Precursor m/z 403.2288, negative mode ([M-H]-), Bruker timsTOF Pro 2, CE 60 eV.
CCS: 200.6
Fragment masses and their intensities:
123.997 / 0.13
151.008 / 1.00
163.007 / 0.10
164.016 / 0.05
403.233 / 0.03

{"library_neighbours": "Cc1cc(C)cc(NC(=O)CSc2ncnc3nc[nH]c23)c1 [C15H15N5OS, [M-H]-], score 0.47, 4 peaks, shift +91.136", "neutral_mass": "404.2358", "formula": "C20H32N6OS", "smiles": "CN(C)C(C)(C)C(=O)NC1CCC(C)(C)CC1CNc1ncnc2scnc12"}
